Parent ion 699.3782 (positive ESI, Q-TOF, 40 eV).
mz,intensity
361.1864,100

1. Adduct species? [2M+Na]+
2. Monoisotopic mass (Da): 338.1954
3. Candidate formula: C16H26N4O4
4. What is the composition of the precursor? C32H52N8NaO8+
